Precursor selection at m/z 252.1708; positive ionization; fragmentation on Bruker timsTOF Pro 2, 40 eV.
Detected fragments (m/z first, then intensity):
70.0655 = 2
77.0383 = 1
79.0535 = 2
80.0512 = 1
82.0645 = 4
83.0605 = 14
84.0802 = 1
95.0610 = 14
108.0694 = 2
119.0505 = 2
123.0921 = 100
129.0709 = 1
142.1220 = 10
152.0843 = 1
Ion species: [M+H]+
Neutral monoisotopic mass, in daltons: 251.1634
Assign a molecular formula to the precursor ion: C13H22N3O2+
Can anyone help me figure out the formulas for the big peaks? 142.1220 C8H16NO+; 123.0921 C7H11N2+; 83.0605 C4H7N2+
Composition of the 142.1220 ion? C8H16NO+
To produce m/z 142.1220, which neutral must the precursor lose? C5H6N2O
Which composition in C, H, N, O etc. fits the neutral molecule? C13H21N3O2
Degree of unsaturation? 5
Substructures: amide, alcohol, pyrazole
SMILES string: CCC1(O)CN(C(=O)C(C)(C)c2cnn(C)c2)C1
